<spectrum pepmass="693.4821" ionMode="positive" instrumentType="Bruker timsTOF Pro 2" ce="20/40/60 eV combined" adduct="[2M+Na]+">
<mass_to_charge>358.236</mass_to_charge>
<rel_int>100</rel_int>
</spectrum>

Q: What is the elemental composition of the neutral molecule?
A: C20H33NO3
Q: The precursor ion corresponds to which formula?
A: C40H66N2NaO6+
